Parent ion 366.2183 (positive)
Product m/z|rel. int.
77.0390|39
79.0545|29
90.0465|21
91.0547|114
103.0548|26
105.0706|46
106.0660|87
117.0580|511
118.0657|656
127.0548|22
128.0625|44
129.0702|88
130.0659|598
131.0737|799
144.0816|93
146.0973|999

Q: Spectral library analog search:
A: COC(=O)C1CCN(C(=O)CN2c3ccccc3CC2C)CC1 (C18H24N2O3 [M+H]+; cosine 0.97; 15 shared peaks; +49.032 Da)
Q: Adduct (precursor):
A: [M+H]+
Q: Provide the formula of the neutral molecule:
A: C22H27N3O2
Q: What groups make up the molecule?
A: amide; aniline nitrogen; benzene ring
Q: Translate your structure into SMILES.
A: CCN(CC)C(=O)c1cccc(NC(=O)CN2c3ccccc3CC2C)c1
Q: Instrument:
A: Bruker timsTOF Pro 2
Q: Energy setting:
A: 60 eV
Q: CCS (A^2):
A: 194.6
